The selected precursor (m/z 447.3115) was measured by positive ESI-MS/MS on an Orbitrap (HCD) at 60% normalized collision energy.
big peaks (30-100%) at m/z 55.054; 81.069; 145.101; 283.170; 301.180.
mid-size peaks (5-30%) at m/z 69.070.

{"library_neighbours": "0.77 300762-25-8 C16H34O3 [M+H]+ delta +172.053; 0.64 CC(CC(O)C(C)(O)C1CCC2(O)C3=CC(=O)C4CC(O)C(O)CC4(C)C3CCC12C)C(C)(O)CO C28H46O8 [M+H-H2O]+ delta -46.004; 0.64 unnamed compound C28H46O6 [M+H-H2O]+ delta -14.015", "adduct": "[M+H-H2O]+", "candidate_formulas": "C25H44ClF3N2 (+0.6 ppm), C23H41ClN8 (+1.1 ppm), C27H44O6 (+2.2 ppm), C26H45N2O3P (-4.3 ppm); 27 CHNOPSFCl formulas within 5 ppm", "formula": "C27H44O6", "diagnostic_ions": "69.070 = prenyl cation", "class": "Lipids and lipid-like molecules / Steroids and steroid derivatives", "smiles": "CC(C)CCC(O)C(C)(O)C1CCC2(O)C3=CC(=O)C4CC(O)C(O)CC4(C)C3CCC12C", "name": "Ponasterone A", "reported_from": "Taxus cuspidata, Taxus brevifolia, Pteridium aquilinum and 5 more"}
